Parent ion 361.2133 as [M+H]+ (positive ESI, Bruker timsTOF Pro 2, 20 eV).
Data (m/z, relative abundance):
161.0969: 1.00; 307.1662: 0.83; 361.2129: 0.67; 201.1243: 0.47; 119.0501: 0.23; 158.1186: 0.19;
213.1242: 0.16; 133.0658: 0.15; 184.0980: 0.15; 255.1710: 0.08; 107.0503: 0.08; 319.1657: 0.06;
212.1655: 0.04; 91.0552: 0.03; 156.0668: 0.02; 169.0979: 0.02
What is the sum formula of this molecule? C20H28N2O4. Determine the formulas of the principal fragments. 307.1662 C16H23N2O4+, 201.1243 C9H17N2O3+, 161.0969 C11H13O+, 158.1186 C8H16NO2+, 119.0501 C8H7O+. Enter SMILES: O=C(NCc1ccccc1OCC1CC1)N1CCOC2(CCOCC2)C1.
